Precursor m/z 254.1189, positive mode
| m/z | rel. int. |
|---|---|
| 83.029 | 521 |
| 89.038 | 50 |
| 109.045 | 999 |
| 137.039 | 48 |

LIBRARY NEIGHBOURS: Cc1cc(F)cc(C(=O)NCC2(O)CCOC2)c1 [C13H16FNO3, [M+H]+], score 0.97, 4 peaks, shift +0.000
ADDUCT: [M+H]+
FORMULA: C13H16FNO3
FRAGMENTS: 137.039 C8H6FO+; 109.045 C7H6F+; 89.038 C7H5+
GROUPS: carboxylic acid, amide, benzene ring, aryl fluoride
SMILES: CCN(CCC(=O)O)C(=O)c1cc(F)ccc1C
INSTRUMENT: Bruker timsTOF Pro 2
COLLISION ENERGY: 60 eV
CCS: 152.6
